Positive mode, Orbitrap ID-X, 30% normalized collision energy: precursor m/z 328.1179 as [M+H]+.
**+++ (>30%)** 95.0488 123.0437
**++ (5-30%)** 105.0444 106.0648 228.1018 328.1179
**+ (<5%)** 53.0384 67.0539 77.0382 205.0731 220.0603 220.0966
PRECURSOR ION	C18H18NO5+
DIAGNOSTIC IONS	77.0382 = phenyl
FORMULA	C18H17NO5
CLASS	Benzene and substituted derivatives / Diphenylethers
SMILES	C1(C(=O)O)CC(=O)N(c2ccc(Oc3ccccc3OC)cc2)C1
NAME	1-[4-(2-methoxyphenoxy)phenyl]-5-oxopyrrolidine-3-carboxylic acid
